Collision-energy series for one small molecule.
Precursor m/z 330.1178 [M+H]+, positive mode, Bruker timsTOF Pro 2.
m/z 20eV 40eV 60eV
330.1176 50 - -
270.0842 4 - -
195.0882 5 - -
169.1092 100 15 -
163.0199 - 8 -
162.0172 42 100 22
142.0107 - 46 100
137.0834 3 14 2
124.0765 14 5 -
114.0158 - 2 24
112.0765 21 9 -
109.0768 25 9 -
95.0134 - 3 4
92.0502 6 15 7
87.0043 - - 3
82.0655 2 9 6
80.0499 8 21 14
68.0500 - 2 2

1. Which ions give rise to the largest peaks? 162.0172 C6H3F3NO+, 112.0765 C6H10NO+, 80.0499 C5H6N+
2. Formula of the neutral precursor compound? C13H14F3N5O2
3. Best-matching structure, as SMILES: COC1CN(C(=O)c2c[nH]c(C(F)(F)F)c2)CC1c1c[nH]nn1
